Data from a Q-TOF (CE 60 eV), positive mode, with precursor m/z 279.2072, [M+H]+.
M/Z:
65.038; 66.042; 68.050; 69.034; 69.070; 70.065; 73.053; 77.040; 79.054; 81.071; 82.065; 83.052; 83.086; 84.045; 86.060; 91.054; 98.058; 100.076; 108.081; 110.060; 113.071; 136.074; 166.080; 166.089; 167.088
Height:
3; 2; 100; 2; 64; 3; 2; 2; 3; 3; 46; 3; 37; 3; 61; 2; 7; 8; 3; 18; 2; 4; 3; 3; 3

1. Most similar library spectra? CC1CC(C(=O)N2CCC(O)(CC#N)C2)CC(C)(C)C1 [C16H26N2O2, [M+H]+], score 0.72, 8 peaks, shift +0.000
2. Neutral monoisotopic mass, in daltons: 278.1994
3. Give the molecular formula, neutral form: C16H26N2O2
4. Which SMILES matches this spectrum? Cc1noc(C)c1CNC(=O)C1(C)CCC(C)C1(C)C
5. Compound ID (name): (1R,3S)-N-[(3,5-dimethyl-1,2-oxazol-4-yl)methyl]-1,2,2,3-tetramethylcyclopentane-1-carboxamide
